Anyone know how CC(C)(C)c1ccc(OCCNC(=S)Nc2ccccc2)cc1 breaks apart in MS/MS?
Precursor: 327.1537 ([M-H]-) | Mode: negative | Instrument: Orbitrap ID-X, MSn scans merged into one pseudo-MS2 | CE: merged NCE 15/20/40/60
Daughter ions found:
high (above 30% of base peak): 117.0453 149.0964 [C10H13O-]
mid (5-30%): 41.0142 57.9753 [CNS-] 133.0653 [C9H9O-] 177.0477 [C9H9N2S-]
